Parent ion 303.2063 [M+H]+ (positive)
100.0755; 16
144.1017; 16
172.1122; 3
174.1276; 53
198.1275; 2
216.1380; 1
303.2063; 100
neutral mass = 302.1994
candidate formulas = C8H24F2N8O2 (0.0 ppm), C18H26N2O2 (-1.3 ppm), C13H27ClN6 (+1.5 ppm), C13H26F4N2O (+3.0 ppm); 6 CHNOPSFCl formulas within 5 ppm
formula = C18H26N2O2
smiles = Cc1ccc2c(c1)c(C)c(C)n2CC(O)CN1CCOCC1
instrument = Orbitrap ID-X
collision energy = NCE 20
